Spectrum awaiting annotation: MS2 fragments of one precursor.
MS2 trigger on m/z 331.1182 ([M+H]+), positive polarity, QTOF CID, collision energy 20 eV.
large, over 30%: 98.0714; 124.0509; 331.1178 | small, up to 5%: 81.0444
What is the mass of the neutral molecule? 330.1104. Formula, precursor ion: C14H15F4N4O+. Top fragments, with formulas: 124.0509 C5H6N3O+; 98.0714 C4H8N3+. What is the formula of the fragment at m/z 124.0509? C5H6N3O+. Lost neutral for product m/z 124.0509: C9H9F4N. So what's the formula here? C14H14F4N4O. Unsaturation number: 8. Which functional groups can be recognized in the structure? urea; benzene ring; pyrazole; trifluoromethyl; aryl fluoride. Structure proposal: Cn1nccc1NC(=O)NC(C)(c1ccc(F)cc1)C(F)(F)F.
